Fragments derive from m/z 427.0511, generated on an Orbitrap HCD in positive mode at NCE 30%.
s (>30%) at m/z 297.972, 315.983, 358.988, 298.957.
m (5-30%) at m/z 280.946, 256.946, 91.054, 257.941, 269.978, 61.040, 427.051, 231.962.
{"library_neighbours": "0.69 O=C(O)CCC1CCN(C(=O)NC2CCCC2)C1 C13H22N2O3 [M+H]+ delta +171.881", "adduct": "[M+H]+", "neutral_mass": "426.0440", "formula": "C17H19IN2O3", "fragments": "358.988 C12H12IN2O3+, 315.983 C11H11INO2+, 297.972 C11H9INO+", "neutral_losses": "C5H8 (isoprene (C5H8)) to 358.988", "diagnostic_ions": "91.054 = benzyl/tropylium", "smiles": "CC1=C(C(=O)OC2CCCC2)C(c2cccc(I)c2)NC(=O)N1"}
